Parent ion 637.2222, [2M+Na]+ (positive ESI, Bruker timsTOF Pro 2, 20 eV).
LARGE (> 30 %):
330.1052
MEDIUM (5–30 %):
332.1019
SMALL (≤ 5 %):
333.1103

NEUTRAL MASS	307.1155
FORMULA	C15H18FN3OS
